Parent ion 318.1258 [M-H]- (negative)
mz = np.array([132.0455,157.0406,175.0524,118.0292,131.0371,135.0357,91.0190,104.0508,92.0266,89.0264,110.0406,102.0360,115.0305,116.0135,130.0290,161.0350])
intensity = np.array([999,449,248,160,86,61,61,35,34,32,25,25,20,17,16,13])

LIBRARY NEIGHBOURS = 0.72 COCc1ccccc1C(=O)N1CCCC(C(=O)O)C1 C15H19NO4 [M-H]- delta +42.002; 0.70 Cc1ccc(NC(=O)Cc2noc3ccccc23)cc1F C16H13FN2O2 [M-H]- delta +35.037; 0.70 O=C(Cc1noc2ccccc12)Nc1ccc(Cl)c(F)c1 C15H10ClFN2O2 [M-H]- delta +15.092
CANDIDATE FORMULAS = C16H18FN3O3 (-0.4 ppm), C8H22FN5O5S (+1.6 ppm), C13H19F2N3O4 (-4.0 ppm), C9H15F2N9O2 (+4.4 ppm), C8H19F2N5O6 (+8.6 ppm); 43 CHNOPSFCl formulas within 10 ppm
FORMULA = C16H18FN3O3
PRECURSOR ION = C16H17FN3O3-
FRAGMENTS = 157.0406 C9H5N2O-, 135.0357 C7H4FN2-, 132.0455 C8H6NO-, 131.0371 C8H5NO-, 118.0292 C7H4NO-
RDBE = 9
SMILES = CC(=O)Nc1ccc(C(=O)NC2CC(=O)N(C3CC3)C2)cc1F
INSTRUMENT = Bruker timsTOF Pro 2
COLLISION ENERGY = 60 eV
CCS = 183.7
